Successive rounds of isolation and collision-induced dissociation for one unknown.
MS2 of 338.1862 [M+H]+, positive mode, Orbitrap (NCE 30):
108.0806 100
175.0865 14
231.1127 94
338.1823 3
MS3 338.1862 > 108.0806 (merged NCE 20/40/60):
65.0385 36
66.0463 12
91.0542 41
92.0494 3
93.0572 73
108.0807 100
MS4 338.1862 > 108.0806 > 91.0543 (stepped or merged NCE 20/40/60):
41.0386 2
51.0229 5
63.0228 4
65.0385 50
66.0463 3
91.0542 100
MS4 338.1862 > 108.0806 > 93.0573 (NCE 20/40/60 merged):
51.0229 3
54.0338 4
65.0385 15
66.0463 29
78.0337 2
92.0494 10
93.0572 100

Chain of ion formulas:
C20H24N3O2+ -(C13H14N2O2)-> C7H10N+ -(H3N)-> C7H7+
C20H24N3O2+ -(C13H14N2O2)-> C7H10N+ -(CH3)-> C6H7N+
{"formula": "C20H23N3O2", "smiles": "CCC(=O)N1CCCc2ccc(NC(=O)Nc3cccc(C)c3)cc21"}
